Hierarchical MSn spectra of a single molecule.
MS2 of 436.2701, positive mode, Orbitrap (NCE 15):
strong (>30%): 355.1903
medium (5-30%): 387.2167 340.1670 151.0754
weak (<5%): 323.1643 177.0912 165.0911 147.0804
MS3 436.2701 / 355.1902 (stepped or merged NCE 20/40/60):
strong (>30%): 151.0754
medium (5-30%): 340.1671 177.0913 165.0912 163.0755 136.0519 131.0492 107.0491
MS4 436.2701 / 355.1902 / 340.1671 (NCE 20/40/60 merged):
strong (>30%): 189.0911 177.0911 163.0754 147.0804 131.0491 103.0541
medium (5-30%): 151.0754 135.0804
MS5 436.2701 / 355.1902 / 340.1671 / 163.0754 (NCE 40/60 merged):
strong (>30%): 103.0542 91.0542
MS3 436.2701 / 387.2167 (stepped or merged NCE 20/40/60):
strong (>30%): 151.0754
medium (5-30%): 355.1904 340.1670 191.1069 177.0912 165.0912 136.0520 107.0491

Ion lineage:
C24H38NO6+, minus C2H11NO2 gives C22H27O4+, minus CH3 gives C21H24O4+, minus C11H13O2 gives C10H11O2+
C24H38NO6+, minus CH7NO gives C23H31O5+
Precursor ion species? [M+NH4]+
Chemical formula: C24H34O6
Biosynthetic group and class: Shikimates and Phenylpropanoids; Lignans
Exam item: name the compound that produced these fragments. Phyllanthin
Molecular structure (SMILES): O(C)c1cc(CC(COC)C(COC)Cc2ccc(OC)c(OC)c2)ccc1OC
